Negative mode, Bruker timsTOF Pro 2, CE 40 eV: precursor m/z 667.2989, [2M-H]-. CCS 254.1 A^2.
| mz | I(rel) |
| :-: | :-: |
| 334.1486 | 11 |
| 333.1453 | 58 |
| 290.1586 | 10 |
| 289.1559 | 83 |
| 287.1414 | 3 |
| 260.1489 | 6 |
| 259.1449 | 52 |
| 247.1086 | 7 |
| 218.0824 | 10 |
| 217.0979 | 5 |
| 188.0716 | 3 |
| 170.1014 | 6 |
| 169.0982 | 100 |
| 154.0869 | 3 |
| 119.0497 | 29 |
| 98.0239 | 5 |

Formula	C17H22N2O5
Groups	carboxylic acid, amide, lactam, methoxy, benzene ring
Smiles	N1(C(C)C)CC(C(=O)NCc2ccc(OC)c(C(=O)O)c2)CC1=O
